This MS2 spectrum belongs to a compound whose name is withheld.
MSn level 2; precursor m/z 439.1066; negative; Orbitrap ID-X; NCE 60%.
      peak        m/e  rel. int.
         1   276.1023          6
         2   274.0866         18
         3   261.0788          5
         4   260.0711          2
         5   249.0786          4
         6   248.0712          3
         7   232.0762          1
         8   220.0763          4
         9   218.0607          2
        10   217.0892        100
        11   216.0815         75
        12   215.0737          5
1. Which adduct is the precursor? [M-H]-
2. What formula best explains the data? C23H21ClN2O5
3. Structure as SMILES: COC(=O)c1ccc(C2c3[nH]c4ccccc4c3CC(C(=O)OC)N2C(=O)CCl)cc1
4. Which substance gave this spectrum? RSL3
